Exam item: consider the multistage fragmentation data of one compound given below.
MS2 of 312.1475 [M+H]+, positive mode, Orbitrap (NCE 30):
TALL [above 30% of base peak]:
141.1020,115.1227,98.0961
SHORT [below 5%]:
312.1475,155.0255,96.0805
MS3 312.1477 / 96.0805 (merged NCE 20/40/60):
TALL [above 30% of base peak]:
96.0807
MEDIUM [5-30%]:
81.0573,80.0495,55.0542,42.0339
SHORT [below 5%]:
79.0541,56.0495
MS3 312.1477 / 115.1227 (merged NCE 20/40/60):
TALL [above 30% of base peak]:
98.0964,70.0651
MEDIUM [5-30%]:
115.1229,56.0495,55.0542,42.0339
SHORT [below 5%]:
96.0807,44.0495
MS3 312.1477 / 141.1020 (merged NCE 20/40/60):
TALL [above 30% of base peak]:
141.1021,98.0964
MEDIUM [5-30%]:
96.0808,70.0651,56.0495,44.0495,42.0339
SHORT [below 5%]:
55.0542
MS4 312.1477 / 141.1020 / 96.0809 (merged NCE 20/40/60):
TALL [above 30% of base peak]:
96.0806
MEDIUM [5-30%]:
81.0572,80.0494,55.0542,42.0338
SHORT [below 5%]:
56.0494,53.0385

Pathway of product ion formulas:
C15H23ClN3O2+, minus C9H13ClN2O2 gives C6H10N+
C15H23ClN3O2+, minus C9H8ClNO2 gives C6H15N2+
C15H23ClN3O2+, minus C8H10ClNO gives C7H13N2O+, minus CH3NO gives C6H10N+
1. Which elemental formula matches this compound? C15H22ClN3O2
2. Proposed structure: COc1cc(Cl)ccc1CNC(=O)NCC1CCCN1C
